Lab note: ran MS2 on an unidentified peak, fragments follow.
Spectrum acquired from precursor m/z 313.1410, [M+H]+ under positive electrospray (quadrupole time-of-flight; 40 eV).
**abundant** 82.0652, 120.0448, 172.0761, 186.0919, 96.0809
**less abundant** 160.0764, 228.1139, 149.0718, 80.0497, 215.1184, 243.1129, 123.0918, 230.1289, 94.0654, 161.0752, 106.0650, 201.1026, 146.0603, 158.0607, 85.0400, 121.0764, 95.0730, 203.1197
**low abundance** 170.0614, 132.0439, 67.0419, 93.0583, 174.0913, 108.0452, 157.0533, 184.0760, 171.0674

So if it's [M+H]+, the molecule itself is 313.1410 - 1.0073 = 312.1337 Da.
Mass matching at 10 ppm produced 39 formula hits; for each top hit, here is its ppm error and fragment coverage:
C15H16N6O2 +0.8 ppm, 98%
C12H17FN6O3 -2.9 ppm, 99%
C15H21FN2O2S +9.4 ppm, 97%
Rather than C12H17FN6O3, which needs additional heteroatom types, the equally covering C15H16N6O2 is selected (+0.8 ppm, RDBE 11).
Can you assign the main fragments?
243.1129 C14H15N2O2+, loss of CH2N4
215.1184 C13H15N2O+, loss of C2H2N4O
186.0919 C12H12NO+, loss of C3H5N5O
172.0761 C11H10NO+, loss of C4H7N5O
160.0764 C10H10NO+, loss of C5H7N5O
120.0448 C7H6NO+, loss of C8H11N5O
96.0809 C6H10N+, loss of C9H7N5O2
82.0652 C5H8N+, loss of C10H9N5O2
80.0497 C5H6N+, loss of C10H11N5O2
Final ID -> O=C(Cn1cnnn1)N1CCC(c2nc3ccccc3o2)CC1 | C15H16N6O2
